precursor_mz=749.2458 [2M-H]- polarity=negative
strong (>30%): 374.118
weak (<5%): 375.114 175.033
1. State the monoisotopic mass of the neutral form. 375.1253
2. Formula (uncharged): C18H21N3O4S
3. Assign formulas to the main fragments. 374.118 C18H20N3O4S-
4. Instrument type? Bruker timsTOF Pro 2
5. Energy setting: 20 eV
6. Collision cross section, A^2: 264.0
